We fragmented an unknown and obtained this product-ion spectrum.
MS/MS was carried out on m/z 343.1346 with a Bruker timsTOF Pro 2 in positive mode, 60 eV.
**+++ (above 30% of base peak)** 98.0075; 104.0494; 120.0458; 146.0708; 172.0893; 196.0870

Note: [M+H]+ assumed; M = 343.1346 - 1.0073 = 342.1273 Da.
Candidates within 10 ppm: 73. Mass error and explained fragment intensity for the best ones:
C17H24Cl2N2O +2.2 ppm, 87%
C16H24ClN2O2P +2.7 ppm, 87%
C16H18N6OS +3.0 ppm, 100%
C8H14F4N10O -4.4 ppm, 86%
C18H16F2N4O -5.5 ppm, 87%
Second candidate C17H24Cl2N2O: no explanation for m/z 98.0075. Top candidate C16H18N6OS: C4H4NS+.
In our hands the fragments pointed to C16H18N6OS: +3.0 ppm, RDBE 11.
Annotated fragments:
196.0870 C12H10N3+, loss of C4H9N3OS
172.0893 C7H14N3S+, loss of C9H5N3O
146.0708 C8H8N3+, loss of C8H11N3OS
98.0075 C4H4NS+, loss of C12H15N5O
Assign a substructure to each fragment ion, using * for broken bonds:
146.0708 *c1n[nH]c(-c2ccccc2)n1
Everything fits n1[nH]c(-c2ccccc2)nc1C1CC(O)CN1c1nc(CC)ns1, a C16H18N6OS molecule.
